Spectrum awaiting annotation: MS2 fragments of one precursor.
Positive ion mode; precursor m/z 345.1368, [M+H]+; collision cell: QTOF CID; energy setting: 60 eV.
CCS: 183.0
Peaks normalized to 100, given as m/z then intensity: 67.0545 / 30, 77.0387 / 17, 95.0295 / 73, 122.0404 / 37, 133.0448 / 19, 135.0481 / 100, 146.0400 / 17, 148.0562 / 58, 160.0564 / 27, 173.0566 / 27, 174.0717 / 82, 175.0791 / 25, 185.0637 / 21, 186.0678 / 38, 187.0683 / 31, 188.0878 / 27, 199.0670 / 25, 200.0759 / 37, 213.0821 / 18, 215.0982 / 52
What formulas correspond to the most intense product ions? 215.0982 C13H12FN2+; 200.0759 C12H9FN2+; 199.0670 C12H8FN2+; 187.0683 C11H8FN2+; 95.0295 C6H4F+. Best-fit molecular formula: C17H17FN4O3. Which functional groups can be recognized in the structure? methoxy, benzene ring, pyrazole, aryl fluoride. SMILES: c1cc(-n2nc(Cn3nc(COC)oc3=O)c3c2CCC3)ccc1F.
